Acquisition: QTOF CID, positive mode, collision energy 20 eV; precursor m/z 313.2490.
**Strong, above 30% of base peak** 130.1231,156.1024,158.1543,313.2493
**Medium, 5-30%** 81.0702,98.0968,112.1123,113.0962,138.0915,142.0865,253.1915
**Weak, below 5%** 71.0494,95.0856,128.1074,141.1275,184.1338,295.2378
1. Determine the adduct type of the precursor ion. [M+H]+
2. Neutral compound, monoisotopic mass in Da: 312.2413
3. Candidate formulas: C17H32N2O3 (+1.4 ppm), C15H29FN6 (-6.6 ppm), C17H32F4 (-7.3 ppm), C15H31F3N2O (+9.2 ppm), C13H28N8O (+10.0 ppm); 6 CHNOPSFCl formulas within 10 ppm
4. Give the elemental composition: C17H32N2O3
5. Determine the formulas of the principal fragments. 253.1915 C14H25N2O2+; 158.1543 C9H20NO+; 156.1024 C8H14NO2+; 130.1231 C7H16NO+; 98.0968 C6H12N+
6. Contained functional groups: alcohol; urea; pyrrolidine
7. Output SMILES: CCC1(CO)CCCN1C(=O)NC1CCC(OC(C)C)CC1
